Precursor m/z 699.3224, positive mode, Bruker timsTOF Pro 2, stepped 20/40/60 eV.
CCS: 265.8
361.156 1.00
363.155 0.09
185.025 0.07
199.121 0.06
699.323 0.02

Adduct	[2M+Na]+
Formula	C17H26N2O3S
Fragments	199.121 C11H16N2Na+; 185.025 C6H10NaO3S+
Smiles	c1cccc2c1N(C)CC(C)CN2C(=O)CS(=O)(=O)CC(C)C
